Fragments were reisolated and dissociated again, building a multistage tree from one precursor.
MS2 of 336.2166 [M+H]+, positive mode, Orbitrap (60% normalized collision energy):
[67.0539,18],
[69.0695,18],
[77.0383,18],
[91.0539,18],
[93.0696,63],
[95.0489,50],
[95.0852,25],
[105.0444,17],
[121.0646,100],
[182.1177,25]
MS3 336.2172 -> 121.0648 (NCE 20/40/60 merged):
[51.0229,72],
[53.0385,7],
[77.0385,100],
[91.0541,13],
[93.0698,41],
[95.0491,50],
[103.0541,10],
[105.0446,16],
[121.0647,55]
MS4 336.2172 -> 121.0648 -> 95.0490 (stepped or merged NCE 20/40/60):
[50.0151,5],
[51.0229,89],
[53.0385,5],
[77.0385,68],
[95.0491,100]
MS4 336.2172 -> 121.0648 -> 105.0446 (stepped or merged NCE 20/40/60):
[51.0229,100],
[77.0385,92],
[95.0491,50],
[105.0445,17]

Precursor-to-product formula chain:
C19H30NO4+ -(C11H21NO3)-> C8H9O+ -(C2H2)-> C6H7O+
{"formula": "C19H29NO4", "smiles": "C1COCCC1(C)CN(CCOC)C(=O)C(C)Oc1ccccc1"}
